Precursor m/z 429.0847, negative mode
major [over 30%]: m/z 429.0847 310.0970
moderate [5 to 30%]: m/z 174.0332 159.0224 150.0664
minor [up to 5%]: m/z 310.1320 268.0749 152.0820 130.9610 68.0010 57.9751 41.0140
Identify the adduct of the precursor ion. [M-H]-. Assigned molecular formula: C15H22N6O3S3. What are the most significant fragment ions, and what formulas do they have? 57.9751 CNS-. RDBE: 8. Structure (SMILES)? CCSc1nnc(NC(=O)C2CCN(S(=O)(=O)c3cn(CC)cn3)CC2)s1. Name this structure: 1-[(1-ETHYL-1H-IMIDAZOL-4-YL)SULFONYL]-N-[5-(ETHYLSULFANYL)-1,3,4-THIADIAZOL-2-YL]PIPERIDINE-4-CARBOXAMIDE. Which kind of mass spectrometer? Orbitrap ID-X. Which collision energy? NCE 20/45/60 merged.
